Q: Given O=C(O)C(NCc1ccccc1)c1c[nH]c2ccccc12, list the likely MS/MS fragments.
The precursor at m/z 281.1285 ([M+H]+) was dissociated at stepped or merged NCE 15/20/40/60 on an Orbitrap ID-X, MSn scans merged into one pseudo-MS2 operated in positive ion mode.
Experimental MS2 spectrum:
51.0229 (57), 65.0385 (63), 75.0228 (44, C6H3+), 77.0385 (129, C6H5+), 91.0541 (322, C7H7+), 95.0491 (54), 104.0494 (242, C7H6N+), 108.0805 (89, C7H10N+), 117.0573 (78, C8H7N+), 118.0651 (238, C8H8N+), 119.0491 (22), 128.0494 (379, C9H6N+), 129.0447 (51), 132.0444 (583), 146.0600 (602, C9H8NO+), 174.0551 (999, C10H8NO2+)
